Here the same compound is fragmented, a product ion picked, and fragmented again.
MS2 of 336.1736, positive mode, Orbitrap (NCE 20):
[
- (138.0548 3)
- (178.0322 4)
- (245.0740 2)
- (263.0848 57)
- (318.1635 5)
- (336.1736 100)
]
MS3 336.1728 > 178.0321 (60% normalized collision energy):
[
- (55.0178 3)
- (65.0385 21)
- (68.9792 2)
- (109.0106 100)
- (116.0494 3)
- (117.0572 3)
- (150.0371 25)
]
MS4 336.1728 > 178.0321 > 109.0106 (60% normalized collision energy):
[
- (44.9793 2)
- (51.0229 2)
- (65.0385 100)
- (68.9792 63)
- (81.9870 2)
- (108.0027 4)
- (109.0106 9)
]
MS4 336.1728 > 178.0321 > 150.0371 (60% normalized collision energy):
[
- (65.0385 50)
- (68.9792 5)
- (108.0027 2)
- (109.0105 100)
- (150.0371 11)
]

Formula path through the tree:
C17H26N3O2S+ -(C8H18N2O)-> C9H8NOS+ -(C3H3NO)-> C6H5S+
C17H26N3O2S+ -(C8H18N2O)-> C9H8NOS+ -(CO)-> C8H8NS+
The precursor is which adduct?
[M+H]+
Based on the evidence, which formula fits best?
C17H25N3O2S
Structure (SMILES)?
CCN(CC)CCNC(=O)CC1CSc2ccccc2NC1=O
